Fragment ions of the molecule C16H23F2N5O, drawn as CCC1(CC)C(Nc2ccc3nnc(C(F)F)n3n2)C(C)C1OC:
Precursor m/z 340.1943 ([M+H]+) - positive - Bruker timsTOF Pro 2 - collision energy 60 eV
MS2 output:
>30%: 79.055 / 81.071 [C6H9+] / 123.036 / 151.042 [C6H4FN4+] / 166.054 / 171.048 [C6H5F2N4+] / 186.060 [C6H6F2N5+] | 5-30%: 77.039 / 95.086 [C7H11+] / 96.026 / 120.069 / 226.091 [C9H10F2N5+]
CCS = 181.4
